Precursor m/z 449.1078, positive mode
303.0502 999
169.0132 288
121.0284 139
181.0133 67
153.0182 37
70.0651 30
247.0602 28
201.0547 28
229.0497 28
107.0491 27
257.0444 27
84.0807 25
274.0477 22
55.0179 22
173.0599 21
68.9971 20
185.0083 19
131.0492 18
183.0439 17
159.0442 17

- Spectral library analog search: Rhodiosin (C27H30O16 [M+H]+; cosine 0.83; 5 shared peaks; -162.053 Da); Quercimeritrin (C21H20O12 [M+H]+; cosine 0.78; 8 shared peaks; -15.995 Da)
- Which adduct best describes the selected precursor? [M+H]+
- Candidate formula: C21H20O11
- Precursor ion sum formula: C21H21O11+
- What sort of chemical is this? Phenylpropanoids and polyketides > Flavonoids > Flavonoid glycosides
- Predicted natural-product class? Shikimates and Phenylpropanoids / Flavonoids
- 2D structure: CC1OC(Oc2cc(O)c3c(=O)c(O)c(-c4ccc(O)cc4)oc3c2O)C(O)C(O)C1O
- Name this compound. Rhodionin
- Instrument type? Orbitrap ID-X
- Which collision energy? 60% (normalized)
